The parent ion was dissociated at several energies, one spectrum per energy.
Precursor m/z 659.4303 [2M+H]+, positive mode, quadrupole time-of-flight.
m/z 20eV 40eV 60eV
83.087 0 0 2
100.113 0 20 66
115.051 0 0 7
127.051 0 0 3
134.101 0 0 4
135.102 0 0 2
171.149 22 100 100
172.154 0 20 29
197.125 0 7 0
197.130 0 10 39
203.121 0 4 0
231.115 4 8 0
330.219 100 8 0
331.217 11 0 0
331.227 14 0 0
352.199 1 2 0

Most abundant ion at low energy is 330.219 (C19H28N3O2+); at high energy it is 171.149 (C9H19N2O+).
Q: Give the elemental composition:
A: C19H27N3O2
Q: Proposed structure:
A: CC(NC(=O)NC1Cc2ccccc2C1)C(=O)N1CCCCC1C
